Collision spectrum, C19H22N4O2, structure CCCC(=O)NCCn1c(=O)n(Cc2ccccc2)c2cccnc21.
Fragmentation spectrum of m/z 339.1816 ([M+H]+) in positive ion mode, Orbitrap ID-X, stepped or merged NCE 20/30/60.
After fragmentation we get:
>30%:
91.054 [C7H7+] 252.113 [C15H14N3O+] 269.140 [C15H17N4O+] 339.181 [C19H23N4O2+]
5-30%:
114.091 [C6H12NO+] 226.098 [C13H12N3O+]
<5%:
43.054 [C3H7+] 44.049 [C2H6N+] 71.049 [C4H7O+]
